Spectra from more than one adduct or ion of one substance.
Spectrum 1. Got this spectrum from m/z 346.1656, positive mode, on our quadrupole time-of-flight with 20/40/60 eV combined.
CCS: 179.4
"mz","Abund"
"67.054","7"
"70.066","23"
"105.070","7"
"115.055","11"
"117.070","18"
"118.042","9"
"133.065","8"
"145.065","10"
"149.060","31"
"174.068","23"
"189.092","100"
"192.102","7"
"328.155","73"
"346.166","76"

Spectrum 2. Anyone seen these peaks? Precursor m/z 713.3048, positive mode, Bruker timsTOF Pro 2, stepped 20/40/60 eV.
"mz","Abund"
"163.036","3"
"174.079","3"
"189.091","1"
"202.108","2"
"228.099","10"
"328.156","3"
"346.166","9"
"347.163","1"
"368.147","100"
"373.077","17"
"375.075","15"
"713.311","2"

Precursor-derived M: 345.1583 from 346.1656 as [M+H]+, 345.1578 from 713.3048 as [2M+Na]+.
formula: C19H23NO5
fragments: from the [M+H]+ precursor, 328.155 C19H22NO4+; 189.092 C12H13O2+; 174.068 C11H10O2+; 149.060 C9H9O2+; 70.066 C4H8N+
smiles: O=C(O)C1CCC(C(=O)N2CCCC2c2cccc3c2OCCO3)C1
